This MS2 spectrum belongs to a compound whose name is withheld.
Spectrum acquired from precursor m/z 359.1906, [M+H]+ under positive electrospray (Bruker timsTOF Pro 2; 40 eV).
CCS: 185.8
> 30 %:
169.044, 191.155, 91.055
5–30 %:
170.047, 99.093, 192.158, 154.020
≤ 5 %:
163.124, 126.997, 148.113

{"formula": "C19H26N4OS", "smiles": "CC(C)c1cnc(NC(=O)N2CCCN(Cc3ccccc3)CC2)s1"}
